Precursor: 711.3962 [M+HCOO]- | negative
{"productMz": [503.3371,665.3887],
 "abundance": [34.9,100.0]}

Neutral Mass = 666.3979
Formula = C36H58O11
Class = Prenol lipids / Terpene glycosides
Np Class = Terpenoids / Triterpenoids / Oleanane triterpenoids
Smiles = C12CC(C)(C)CCC1(C(=O)O)CCC1(C)C2=CCC2C3(C)CC(O)C(OC4OC(CO)C(O)C(O)C4O)C(C)(CO)C3C(O)CC21C
Name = 3-(Hexopyranosyloxy)-2,6,23-trihydroxyolean-12-en-28-oic acid
Instrument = Orbitrap ID-X
Collision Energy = NCE 30%
